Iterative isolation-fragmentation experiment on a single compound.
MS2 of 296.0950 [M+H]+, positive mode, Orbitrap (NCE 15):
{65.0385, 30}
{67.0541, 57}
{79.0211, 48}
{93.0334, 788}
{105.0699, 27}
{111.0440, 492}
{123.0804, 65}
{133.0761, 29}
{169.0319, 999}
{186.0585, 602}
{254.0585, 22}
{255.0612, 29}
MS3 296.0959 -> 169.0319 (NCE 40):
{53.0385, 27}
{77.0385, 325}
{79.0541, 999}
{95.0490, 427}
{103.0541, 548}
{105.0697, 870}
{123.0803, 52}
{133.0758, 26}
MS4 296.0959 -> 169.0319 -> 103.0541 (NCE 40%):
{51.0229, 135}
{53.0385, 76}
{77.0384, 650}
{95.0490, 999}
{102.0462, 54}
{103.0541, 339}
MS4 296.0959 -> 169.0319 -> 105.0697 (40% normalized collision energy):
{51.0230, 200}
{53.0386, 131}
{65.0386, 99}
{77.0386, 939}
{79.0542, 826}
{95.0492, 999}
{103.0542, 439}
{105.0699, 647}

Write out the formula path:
C14H18NO4S+ -(C6H9NO2)-> C8H9O2S+ -(H2O2S)-> C8H7+
C14H18NO4S+ -(C6H9NO2)-> C8H9O2S+ -(O2S)-> C8H9+
Formula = C14H17NO4S
Smiles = Cc1ccc(S(=O)(=O)NC2C=CC(C(=O)O)C2)cc1C
Name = 4-(3,4-dimethylbenzenesulfonamido)cyclopent-2-ene-1-carboxylic acid
